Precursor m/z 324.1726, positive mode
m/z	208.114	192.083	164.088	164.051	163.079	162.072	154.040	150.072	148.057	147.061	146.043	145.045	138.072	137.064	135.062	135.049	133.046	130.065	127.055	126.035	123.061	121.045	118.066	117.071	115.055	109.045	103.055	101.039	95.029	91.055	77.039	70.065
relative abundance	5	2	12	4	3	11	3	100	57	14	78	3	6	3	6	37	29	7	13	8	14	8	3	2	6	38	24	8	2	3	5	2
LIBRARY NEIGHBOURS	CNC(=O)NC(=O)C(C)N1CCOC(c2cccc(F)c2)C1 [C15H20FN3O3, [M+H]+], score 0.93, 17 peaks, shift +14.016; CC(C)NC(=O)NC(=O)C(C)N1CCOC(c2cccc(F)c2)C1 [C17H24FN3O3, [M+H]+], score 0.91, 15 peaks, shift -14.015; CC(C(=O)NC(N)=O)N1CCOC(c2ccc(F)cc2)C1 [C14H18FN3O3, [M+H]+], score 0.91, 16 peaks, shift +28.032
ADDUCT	[M+H]+
NEUTRAL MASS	323.1645
FORMULA	C16H22FN3O3
PRECURSOR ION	C16H23FN3O3+
FRAGMENTS	150.072 C9H9FN+, 148.057 C9H7FN+, 135.049 C8H6FN+, 133.046 C9H6F+, 109.045 C7H6F+
SMILES	CCNC(=O)NC(=O)C(C)N1CCOC(c2cccc(F)c2)C1
INSTRUMENT	Bruker timsTOF Pro 2
COLLISION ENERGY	60 eV
CCS	179.5
